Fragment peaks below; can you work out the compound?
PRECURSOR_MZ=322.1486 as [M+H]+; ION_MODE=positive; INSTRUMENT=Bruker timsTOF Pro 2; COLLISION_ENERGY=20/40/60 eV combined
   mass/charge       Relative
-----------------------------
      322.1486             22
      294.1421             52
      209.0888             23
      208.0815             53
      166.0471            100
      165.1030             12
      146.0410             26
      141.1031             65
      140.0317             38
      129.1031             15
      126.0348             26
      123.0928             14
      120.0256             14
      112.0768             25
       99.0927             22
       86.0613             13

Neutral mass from [M+H]+: 322.1486 - 1.0073 = 321.1413 Da.
29 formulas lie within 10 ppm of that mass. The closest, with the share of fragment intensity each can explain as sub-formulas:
C12H18F3N5O2 +0.2 ppm, 62%
C10H23N7OS2 +2.4 ppm, 84%
C15H17F2N5O +3.8 ppm, 97%
C10H20FN7O2S +9.3 ppm, 64%
best_formula=C15H17F2N5O ppm_error=+3.8 rdbe=9
Interpreting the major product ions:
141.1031 C7H13N2O+, loss of C8H5F2N3
129.1031 C6H13N2O+, loss of C9H5F2N3
112.0768 C6H10NO+, loss of C9H8F2N4
99.0927 C5H11N2+, loss of C10H7F2N3O
86.0613 C4H8NO+, loss of C11H10F2N4
Matched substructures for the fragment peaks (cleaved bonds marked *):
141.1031 *CN1CCN(C(C)=O)CC1
129.1031 *N1CCN(C(C)=O)CC1
112.0768 *CCN(CC*)C(C)=O
99.0927 *CN1CCN(*)CC1
Output: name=1-(4-{[1-(2,6-difluorophenyl)-1H-1,2,3-triazol-4-yl]methyl}piperazin-1-yl)ethan-1-one; formula=C15H17F2N5O; smiles=C1CN(Cc2cn(-c3c(F)cccc3F)nn2)CCN1C(C)=O
